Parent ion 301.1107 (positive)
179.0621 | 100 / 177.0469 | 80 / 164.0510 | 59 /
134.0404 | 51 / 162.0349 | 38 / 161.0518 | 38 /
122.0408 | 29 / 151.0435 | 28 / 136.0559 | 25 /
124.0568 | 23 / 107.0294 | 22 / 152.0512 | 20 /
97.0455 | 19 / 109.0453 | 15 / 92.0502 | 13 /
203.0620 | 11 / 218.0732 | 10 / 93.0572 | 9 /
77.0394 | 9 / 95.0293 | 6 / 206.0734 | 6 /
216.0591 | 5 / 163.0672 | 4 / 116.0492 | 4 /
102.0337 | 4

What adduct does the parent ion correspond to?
[M+H]+
Give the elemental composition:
C15H13FN4O2
Exercise: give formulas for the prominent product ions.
179.0621 C9H8FN2O+; 177.0469 C9H6FN2O+; 162.0349 C9H5FNO+; 161.0518 C9H6FN2+; 109.0453 C7H6F+
Which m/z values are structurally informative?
109.0453 = fluorobenzyl
Present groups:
benzene ring; pyrimidine; aryl fluoride
What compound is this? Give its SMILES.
Cc1cc2c(=O)n(Cc3noc(C4CC4)n3)cnc2cc1F
Best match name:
3-[(5-cyclopropyl-1,2,4-oxadiazol-3-yl)methyl]-7-fluoro-6-methyl-3,4-dihydroquinazolin-4-one
MS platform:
Bruker timsTOF Pro 2
Collision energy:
60 eV
Collision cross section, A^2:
169.6
